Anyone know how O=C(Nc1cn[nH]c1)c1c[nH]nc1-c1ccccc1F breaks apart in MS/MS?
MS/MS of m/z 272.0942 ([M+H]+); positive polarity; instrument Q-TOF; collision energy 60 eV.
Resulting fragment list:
134.041	100.0
162.037	78.5
107.030	77.1
133.046	62.7
189.046	33.8
114.035	27.6
95.030	21.8
83.030	21.4
102.035	14.1
122.041	12.7
148.019	6.7
147.024	6.2
108.025	5.5
146.041	5.3
116.051	4.5
161.026	3.6
141.045	3.4
160.045	3.4
75.024	3.0
96.038	2.8
